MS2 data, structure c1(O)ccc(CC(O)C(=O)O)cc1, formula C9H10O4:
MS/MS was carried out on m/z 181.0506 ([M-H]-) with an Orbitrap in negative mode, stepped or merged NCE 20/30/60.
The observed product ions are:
dominant: [181.0509 [C9H9O4-],163.0403 [C9H7O3-],135.0453 [C8H7O2-],119.0504 [C8H7O-]]
intermediate: [134.0367,107.0499 [C7H7O-],72.9929 [C2HO3-]]
minor: [117.0339,93.0343 [C6H5O-],44.9979 [CHO2-]]
